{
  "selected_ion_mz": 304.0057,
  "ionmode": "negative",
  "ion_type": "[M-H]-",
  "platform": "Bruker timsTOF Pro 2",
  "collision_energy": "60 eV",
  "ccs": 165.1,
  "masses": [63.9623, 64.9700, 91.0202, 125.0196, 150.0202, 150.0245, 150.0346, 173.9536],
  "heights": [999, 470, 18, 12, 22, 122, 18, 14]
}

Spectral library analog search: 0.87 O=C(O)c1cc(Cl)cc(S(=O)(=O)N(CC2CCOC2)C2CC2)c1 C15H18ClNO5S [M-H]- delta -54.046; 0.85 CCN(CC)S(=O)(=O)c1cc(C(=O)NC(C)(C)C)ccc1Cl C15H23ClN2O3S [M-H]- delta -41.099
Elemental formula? C11H12ClNO5S
What's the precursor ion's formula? C11H11ClNO5S-
Functional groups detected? carboxylic acid; sulfonamide; benzene ring; morpholine; aryl chloride
Structure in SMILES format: O=C(O)c1ccc(Cl)c(S(=O)(=O)N2CCOCC2)c1
